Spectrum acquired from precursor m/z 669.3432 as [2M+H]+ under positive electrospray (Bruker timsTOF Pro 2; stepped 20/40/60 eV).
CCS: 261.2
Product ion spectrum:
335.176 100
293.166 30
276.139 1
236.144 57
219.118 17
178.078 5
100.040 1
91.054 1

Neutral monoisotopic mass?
334.1681
Elemental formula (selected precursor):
C42H45N4O4+
Composition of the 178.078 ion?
C14H10+
Neutral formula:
C21H22N2O2
Translate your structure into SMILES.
N(CC1CC2c3ccccc3C1c1ccccc12)C(=O)CNC(C)=O
